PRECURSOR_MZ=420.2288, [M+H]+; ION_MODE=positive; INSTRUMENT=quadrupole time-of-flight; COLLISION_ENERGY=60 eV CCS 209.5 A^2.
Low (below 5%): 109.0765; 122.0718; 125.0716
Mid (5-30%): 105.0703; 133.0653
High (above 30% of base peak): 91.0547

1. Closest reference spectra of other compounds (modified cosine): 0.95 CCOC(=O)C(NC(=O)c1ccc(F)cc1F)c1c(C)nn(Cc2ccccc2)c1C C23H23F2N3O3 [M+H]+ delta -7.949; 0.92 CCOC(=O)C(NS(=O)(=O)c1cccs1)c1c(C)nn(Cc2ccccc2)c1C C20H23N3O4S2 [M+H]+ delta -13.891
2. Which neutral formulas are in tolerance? C12H28F3N9O4 (-0.3 ppm), C25H29N3O3 (+1.5 ppm), C17H36ClF2N3O2S (+7.3 ppm), C23H28F3N3O (+7.3 ppm); 84 CHNOPSFCl formulas within 10 ppm
3. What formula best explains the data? C25H29N3O3
4. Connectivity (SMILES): CCOC(=O)C(NC(=O)c1cccc(C)c1C)c1c(C)nn(Cc2ccccc2)c1C
